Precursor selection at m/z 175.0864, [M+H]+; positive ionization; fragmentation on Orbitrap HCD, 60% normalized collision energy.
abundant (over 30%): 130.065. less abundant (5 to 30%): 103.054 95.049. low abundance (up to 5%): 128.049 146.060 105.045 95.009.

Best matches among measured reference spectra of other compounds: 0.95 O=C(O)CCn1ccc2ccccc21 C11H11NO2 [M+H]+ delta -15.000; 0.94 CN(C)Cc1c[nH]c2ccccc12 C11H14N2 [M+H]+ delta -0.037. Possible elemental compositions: C10H10N2O (-1.1 ppm). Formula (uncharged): C10H10N2O. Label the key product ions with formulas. 130.065 C9H8N+. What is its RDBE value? 7. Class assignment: Indoles and derivatives / Indoles. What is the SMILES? NC(=O)Cc1c[nH]c2ccccc12. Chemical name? indole-3-acetamide.
